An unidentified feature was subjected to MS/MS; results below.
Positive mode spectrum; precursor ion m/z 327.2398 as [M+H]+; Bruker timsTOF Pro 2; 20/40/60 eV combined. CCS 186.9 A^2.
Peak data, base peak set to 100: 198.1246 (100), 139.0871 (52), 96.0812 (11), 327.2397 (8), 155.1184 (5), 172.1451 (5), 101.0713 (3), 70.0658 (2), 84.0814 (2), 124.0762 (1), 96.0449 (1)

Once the [M+H]+ adduct is accounted for, M = 327.2398 - 1.0073 = 326.2325 Da.
Within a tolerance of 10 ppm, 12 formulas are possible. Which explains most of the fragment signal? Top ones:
C9H30N10OS +0.1 ppm, 60%
C16H30N4O3 +2.2 ppm, 99%
C14H27FN8 -5.4 ppm, 7%
Formula C16H30N4O3 matches the most product ion signal (+2.2 ppm, 4 rings plus double bonds).
Fragment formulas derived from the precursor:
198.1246 C9H16N3O2+, loss of C7H15NO
172.1451 C8H18N3O+, loss of C8H13NO2
155.1184 C8H15N2O+, loss of C8H16N2O2
139.0871 C7H11N2O+, loss of C9H20N2O2
96.0812 C6H10N+, loss of C10H21N3O3
The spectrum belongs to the C16H30N4O3 compound CNC(=O)CN1CCC(NC(=O)NC2CCOC(C)(C)C2)CC1.
